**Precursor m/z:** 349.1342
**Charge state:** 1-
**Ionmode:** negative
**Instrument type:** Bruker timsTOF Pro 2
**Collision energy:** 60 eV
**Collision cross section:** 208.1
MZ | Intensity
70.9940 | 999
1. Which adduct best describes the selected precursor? [M-H]-
2. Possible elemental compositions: C16H22N4O3S (+0.6 ppm), C11H17F3N8O2 (-3.4 ppm), C15H27Cl2F3O (+6.8 ppm), C10H22ClF3N6O2 (-8.6 ppm); 70 CHNOPSFCl formulas within 10 ppm
3. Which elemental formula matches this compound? C16H22N4O3S
4. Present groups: carboxylic acid, amide, pyrazole, thiazole
5. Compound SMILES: CCn1nc(C)c(CC(=O)NC(C)c2nc(C)c(C(=O)O)s2)c1C
